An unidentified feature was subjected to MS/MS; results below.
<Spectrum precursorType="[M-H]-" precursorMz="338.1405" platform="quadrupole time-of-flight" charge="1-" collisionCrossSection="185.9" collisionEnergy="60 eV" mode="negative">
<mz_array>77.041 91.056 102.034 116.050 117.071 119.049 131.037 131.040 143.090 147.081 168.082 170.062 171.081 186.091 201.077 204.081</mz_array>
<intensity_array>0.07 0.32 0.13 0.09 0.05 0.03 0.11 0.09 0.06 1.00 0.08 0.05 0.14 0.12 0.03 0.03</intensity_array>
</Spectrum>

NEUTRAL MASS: 339.1471
PRECURSOR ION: C20H20NO4-
FORMULA: C20H21NO4
RDBE: 11
SMILES: O=C(O)CN(Cc1ccccc1)C(=O)c1cccc(C2CCOC2)c1
NAME: 2-{N-benzyl-1-[3-(oxolan-3-yl)phenyl]formamido}acetic acid
